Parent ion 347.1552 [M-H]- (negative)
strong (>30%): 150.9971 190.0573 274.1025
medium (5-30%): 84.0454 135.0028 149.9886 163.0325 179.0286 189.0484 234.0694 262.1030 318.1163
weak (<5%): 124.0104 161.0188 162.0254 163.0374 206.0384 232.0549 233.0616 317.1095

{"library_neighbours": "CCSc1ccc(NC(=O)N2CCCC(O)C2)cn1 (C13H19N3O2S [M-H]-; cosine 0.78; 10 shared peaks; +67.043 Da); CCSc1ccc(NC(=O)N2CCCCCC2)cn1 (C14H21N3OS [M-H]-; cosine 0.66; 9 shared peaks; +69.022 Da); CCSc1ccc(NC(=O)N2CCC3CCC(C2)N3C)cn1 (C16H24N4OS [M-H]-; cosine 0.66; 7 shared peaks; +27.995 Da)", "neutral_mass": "348.1620", "formula": "C17H24N4O2S", "fragments": "274.1025 C14H16N3OS-; 150.9971 C6H3N2OS-; 84.0454 C4H6NO-", "rdbe": "8", "groups": "lactam, urea, thioether, pyridine, piperidine", "name": "N-[6-(ethylsulfanyl)pyridin-3-yl]-3-(2-oxopyrrolidin-1-yl)piperidine-1-carboxamide", "smiles": "CCSc1ccc(NC(=O)N2CCCC(N3CCCC3=O)C2)cn1", "instrument": "Bruker timsTOF Pro 2", "collision_energy": "40 eV", "ccs": "191.8"}
